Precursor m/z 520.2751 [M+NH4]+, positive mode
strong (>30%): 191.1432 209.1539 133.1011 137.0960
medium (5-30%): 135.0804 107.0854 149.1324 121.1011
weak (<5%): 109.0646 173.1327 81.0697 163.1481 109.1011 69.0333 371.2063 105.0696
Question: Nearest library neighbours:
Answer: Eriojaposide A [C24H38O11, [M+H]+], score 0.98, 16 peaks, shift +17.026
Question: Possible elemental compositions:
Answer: C24H38O11 (-0.3 ppm), C28H39ClN2O2S (-1.6 ppm), C22H38ClF3N2O5 (-1.7 ppm), C20H36FN8O2PS (+1.8 ppm), C25H40Cl2F4O (+4.1 ppm); 117 CHNOPSFCl formulas within 5 ppm
Question: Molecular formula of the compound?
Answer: C24H38O11
Question: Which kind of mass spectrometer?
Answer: Orbitrap ID-X
Question: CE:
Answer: merged NCE 20/30/60
